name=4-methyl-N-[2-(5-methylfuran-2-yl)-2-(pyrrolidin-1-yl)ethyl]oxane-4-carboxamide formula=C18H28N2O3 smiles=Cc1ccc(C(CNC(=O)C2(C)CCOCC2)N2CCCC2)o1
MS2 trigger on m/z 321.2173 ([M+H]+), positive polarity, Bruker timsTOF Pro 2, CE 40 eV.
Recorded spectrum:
(69.0700 m/z, 8)
(72.0813 m/z, 5)
(79.0544 m/z, 4)
(81.0700 m/z, 30)
(99.0807 m/z, 100)
(124.0758 m/z, 5)
